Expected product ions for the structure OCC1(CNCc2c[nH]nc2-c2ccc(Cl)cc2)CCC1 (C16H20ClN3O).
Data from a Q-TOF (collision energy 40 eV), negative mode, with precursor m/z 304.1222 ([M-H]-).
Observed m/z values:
304.124 (rel. 40) 277.095 (rel. 5) 191.040 (rel. 81) 190.030 (rel. 33) 189.021 (rel. 58) 177.021 (rel. 100) 159.056 (rel. 13) 143.064 (rel. 12) 143.062 (rel. 10) 83.051 (rel. 68).
